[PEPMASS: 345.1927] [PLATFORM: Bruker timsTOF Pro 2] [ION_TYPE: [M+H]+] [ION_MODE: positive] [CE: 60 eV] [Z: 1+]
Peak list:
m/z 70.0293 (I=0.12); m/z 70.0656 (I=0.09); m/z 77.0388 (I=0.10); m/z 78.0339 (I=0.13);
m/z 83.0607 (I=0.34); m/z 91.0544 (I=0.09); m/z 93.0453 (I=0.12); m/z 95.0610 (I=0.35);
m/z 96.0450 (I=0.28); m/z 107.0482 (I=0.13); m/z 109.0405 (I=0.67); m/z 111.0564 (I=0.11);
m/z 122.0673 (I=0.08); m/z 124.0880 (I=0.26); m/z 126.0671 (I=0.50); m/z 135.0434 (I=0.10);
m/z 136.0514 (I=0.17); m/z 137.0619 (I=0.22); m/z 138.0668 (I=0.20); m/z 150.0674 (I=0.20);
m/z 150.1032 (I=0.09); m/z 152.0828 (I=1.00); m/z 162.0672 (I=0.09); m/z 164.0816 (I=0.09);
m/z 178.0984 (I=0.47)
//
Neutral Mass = 344.1848
Precursor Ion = C18H25N4O3+
Fragments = 178.0984 C9H12N3O+; 152.0828 C7H10N3O+; 126.0671 C5H8N3O+; 109.0405 C5H5N2O+; 95.0610 C5H7N2+
Formula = C18H24N4O3
Smiles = COc1ccnc(N2CCN(CCOc3ccccc3OC)CC2)n1
Name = 4-methoxy-2-{4-[2-(2-methoxyphenoxy)ethyl]piperazin-1-yl}pyrimidine
